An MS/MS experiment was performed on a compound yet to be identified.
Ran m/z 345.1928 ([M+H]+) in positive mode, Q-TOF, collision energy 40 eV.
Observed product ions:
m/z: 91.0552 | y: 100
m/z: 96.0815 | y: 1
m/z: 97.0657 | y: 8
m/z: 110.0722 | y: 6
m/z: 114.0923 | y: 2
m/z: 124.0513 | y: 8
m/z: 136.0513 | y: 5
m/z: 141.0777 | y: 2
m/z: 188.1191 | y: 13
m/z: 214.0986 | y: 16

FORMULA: C18H24N4O3
SMILES: Cc1cc(NC(=O)NCC2(O)CCOCC2)n(Cc2ccccc2)n1
NAME: 3-(1-benzyl-3-methyl-1H-pyrazol-5-yl)-1-[(4-hydroxyoxan-4-yl)methyl]urea
